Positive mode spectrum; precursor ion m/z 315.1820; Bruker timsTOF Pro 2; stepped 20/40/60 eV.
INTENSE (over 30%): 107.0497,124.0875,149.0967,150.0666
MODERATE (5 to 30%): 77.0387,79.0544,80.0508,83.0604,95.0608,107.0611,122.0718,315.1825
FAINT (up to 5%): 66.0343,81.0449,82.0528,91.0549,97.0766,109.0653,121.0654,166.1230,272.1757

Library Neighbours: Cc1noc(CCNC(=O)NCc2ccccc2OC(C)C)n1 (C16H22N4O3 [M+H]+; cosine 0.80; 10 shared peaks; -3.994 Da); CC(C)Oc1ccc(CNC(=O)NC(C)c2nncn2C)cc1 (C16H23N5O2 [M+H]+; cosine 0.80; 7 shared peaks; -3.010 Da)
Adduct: [M+H]+
Formula: C17H22N4O2
Fragments: 150.0666 C7H8N3O+; 124.0875 C6H10N3+; 107.0497 C7H7O+
Smiles: Cc1nccc(CNC(=O)NCc2ccccc2OC(C)C)n1
